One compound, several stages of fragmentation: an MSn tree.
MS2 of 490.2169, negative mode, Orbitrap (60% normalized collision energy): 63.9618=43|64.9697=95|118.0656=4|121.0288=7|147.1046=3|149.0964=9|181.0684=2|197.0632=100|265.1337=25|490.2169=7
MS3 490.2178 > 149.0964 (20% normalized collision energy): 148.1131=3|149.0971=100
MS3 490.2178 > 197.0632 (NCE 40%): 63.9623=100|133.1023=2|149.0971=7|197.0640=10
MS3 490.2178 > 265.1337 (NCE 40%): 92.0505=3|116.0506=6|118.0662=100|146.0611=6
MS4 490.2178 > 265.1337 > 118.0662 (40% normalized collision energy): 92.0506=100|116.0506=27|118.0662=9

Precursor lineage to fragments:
C28H32N3O3S- -(C18H19N3O)-> C10H13O2S-
C28H32N3O3S- -(C11H15NO2S)-> C17H17N2O- -(C9H9NO)-> C8H8N-
ADDUCT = [M-H]-
FORMULA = C28H33N3O3S
SMILES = CC(C)(C)c1ccc(S(=O)(=O)NCc2ccc(C(=O)N3CCN(c4ccccc4)CC3)cc2)cc1
